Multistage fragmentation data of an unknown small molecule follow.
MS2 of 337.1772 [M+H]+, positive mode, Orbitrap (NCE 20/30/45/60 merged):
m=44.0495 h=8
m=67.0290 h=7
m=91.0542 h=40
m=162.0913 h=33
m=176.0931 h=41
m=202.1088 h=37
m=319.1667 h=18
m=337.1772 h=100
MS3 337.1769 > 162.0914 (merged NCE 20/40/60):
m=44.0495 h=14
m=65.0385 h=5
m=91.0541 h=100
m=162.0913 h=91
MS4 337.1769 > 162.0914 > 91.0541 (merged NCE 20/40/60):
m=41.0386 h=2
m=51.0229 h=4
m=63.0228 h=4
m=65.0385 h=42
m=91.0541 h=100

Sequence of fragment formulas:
C18H21N6O+ -(C8H9N5)-> C10H12NO+ -(C3H5NO)-> C7H7+
formula: C18H20N6O
smiles: Cc1nc(NCCNC(=O)Cc2ccccc2)cc(-n2cccn2)n1
